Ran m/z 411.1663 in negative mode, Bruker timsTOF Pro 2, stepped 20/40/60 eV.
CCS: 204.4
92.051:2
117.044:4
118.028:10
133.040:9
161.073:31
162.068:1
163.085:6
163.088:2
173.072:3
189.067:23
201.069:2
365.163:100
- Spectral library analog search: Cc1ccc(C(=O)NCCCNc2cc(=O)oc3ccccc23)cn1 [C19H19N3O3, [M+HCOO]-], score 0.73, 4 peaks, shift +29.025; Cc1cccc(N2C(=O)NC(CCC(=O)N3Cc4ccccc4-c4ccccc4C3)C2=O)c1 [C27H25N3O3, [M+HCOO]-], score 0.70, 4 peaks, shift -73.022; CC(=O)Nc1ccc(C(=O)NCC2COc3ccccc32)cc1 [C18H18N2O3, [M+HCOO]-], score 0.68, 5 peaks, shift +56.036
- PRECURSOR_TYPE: [M+HCOO]-
- Neutral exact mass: 366.1692
- Formula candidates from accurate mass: C20H22N4O3 (-3.0 ppm), C12H24ClFN8O2 (-3.8 ppm), C13H27F4N2O3P (-3.9 ppm), C17H32Cl2N2S (+4.8 ppm); 67 CHNOPSFCl formulas within 10 ppm
- From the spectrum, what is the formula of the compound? C20H22N4O3
- In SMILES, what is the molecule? CCNC(=O)c1cccc(NC(=O)Cn2c(=O)n(CC)c3ccccc32)c1
